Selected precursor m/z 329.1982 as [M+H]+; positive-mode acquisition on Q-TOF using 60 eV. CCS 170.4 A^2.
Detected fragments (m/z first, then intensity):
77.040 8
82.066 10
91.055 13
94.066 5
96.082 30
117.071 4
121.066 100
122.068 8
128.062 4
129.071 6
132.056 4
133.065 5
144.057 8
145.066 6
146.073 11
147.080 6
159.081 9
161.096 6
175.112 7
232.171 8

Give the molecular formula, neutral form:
C18H24N4O2
Structure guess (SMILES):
COc1ccc(CC2CCN(C(=O)C(C)n3cncn3)CC2)cc1
